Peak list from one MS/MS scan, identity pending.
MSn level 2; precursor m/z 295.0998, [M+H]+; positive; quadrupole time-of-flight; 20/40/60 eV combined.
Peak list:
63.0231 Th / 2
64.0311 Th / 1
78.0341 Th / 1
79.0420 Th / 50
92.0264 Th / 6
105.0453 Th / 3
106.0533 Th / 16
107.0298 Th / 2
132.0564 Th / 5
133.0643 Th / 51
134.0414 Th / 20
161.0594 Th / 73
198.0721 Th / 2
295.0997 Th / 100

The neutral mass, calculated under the [M+H]+ assumption, is 295.0998 - 1.0073 = 294.0925 Da.
Mass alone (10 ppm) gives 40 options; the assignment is C16H11FN4O, error +2.8 ppm, RDBE 13.
Explained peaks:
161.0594 C8H7N3O+, loss of C8H5FN
134.0414 C8H5FN+, loss of C8H7N3O
The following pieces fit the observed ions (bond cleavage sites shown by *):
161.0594 *Oc1cccc(-n2cncn2)c1
134.0414 *Cc1ccc(F)cc1C#N
Best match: N#Cc1cc(F)ccc1COc1cccc(-n2cncn2)c1 [C16H11FN4O]
